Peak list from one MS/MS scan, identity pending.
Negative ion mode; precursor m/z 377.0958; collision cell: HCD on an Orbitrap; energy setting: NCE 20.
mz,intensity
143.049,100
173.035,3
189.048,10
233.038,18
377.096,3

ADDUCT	[M-H]-
NEUTRAL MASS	378.1038
PRECURSOR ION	C21H17N2O3S-
FRAGMENTS	233.038 C11H9N2O2S-; 189.048 C10H9N2S-; 173.035 C9H5N2O2-
FORMULA	C21H18N2O3S
RDBE	14
GROUPS	carboxylic acid; thioether; benzene ring; imidazole
SMILES	O=C(O)Cn1c(SCCOc2cccc3ccccc23)nc2ccccc21
